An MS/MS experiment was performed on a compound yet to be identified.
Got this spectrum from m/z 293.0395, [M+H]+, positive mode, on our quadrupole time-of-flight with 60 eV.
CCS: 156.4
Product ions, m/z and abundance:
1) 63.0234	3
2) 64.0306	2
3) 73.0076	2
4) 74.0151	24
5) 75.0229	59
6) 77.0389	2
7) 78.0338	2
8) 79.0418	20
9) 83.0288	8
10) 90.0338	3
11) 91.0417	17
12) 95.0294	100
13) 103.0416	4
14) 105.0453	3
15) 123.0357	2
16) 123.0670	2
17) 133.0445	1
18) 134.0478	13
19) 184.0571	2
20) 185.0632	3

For [M+H]+ the neutral molecule weighs 293.0395 - 1.0073 = 292.0322.
Only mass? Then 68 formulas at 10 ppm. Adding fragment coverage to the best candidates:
C13H9FN2O3S +1.5 ppm, 100%
C10H10F2N2O4S -2.4 ppm, 100%
C7H10FN6O2PS +5.0 ppm, 100%
C9H8F3N4O2P -5.0 ppm, 100%
C10H8ClF3N4O -5.6 ppm, 100%
The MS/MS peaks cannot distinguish C13H9FN2O3S from C10H10F2N2O4S. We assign C13H9FN2O3S (+1.5 ppm error, RDBE 10).
Fragment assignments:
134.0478 C7H6N2O+, loss of C6H4FO2S
105.0453 C6H5N2+, loss of C7H5FO3S
95.0294 C6H4F+, loss of C7H6N2O3S
91.0417 C6H5N+, loss of C7H5FNO3S
90.0338 C6H4N+, loss of C7H6FNO3S
75.0229 C6H3+, loss of C7H7FN2O3S
74.0151 C6H2+, loss of C7H8FN2O3S
Annotation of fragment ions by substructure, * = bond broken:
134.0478 *Nc1noc2ccccc12
95.0294 *c1ccccc1F
75.0229 *c1ccccc1*
74.0151 *c1ccccc1*
Identified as N-(1,2-benzoxazol-3-yl)-2-fluorobenzene-1-sulfonamide (C13H9FN2O3S); SMILES: O=S(=O)(Nc1noc2ccccc12)c1ccccc1F
